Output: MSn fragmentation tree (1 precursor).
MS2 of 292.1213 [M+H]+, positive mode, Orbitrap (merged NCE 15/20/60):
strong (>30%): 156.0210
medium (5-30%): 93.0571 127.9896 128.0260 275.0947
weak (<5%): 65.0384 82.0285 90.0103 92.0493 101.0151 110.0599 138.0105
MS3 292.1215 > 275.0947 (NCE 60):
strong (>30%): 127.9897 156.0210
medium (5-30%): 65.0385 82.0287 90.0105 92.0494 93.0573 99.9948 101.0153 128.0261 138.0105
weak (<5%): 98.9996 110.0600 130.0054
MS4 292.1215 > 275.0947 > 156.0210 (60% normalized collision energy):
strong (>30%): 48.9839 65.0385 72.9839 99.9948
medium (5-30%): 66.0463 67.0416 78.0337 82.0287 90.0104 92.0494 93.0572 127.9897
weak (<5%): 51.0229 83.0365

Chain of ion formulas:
C15H19ClN3O+ -(H3N)-> C15H16ClN2O+ -(C8H9N)-> C7H7ClNO+
State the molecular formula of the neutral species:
C15H18ClN3O
In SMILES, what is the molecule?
CCn1cc(Cl)cc1C(=O)NCC(N)c1ccccc1
